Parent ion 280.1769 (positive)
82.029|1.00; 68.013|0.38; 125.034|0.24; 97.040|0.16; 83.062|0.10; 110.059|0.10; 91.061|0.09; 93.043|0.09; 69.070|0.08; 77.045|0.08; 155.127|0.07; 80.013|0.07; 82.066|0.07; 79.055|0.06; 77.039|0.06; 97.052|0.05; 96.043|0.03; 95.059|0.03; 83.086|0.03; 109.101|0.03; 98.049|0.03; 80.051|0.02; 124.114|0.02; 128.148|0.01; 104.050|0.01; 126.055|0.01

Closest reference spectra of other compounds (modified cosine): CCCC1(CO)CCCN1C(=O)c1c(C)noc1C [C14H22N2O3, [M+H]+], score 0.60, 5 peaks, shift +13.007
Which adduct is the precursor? [M+H]+
Assigned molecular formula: C13H21N5O2
Molecular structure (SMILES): NC(=O)Cn1cc(C(=O)NCCC2CCCCC2)nn1
Instrument: Bruker timsTOF Pro 2
CE: 60 eV
Collision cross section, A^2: 175.2
